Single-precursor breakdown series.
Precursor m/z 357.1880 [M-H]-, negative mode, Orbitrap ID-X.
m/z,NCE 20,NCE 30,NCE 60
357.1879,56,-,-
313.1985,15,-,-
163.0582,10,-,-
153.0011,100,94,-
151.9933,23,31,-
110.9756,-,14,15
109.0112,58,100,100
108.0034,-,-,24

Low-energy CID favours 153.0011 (C7H5O2S-), whereas high-energy CID favours 109.0112 (C6H5S-).
Fragment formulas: 313.1985 C21H29S-, 153.0011 C7H5O2S-, 151.9933 C7H4O2S-, 109.0112 C6H5S-, 108.0034 C6H4S-
Formula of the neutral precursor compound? C22H30O2S
Any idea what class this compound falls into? Prenol lipids / Sesquiterpenoids
Propose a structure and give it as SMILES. CC(C)=CCCC(C)=CCCC(C)=CCSc1ccccc1C(=O)O
Compound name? Salirasib
